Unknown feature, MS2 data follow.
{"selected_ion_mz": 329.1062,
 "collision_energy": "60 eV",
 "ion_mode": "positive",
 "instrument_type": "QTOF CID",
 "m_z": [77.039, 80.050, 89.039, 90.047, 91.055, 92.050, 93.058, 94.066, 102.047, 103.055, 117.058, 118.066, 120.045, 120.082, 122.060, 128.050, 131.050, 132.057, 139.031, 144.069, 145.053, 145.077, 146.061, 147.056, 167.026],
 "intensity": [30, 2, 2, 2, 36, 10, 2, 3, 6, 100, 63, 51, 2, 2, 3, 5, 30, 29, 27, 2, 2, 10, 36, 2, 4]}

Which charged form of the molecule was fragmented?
[M+H]+
Exact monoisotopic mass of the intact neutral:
328.0979
Deduce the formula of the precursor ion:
C18H18ClN2O2+
Exercise: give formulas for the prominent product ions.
146.061 C9H8NO+; 118.066 C8H8N+; 117.058 C8H7N+; 103.055 C8H7+; 91.055 C7H7+
m/z 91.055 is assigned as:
C7H7+
Which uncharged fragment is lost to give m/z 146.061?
C9H10ClNO
List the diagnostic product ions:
91.055 = benzyl/tropylium, 77.039 = phenyl
Elemental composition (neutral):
C18H17ClN2O2
Calc. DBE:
11
Functional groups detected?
amide; benzene ring; pyridine; aryl chloride
Best-matching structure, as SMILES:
C1COc2c(Cl)cccc2C1NC(=O)c1cccnc1C1CC1
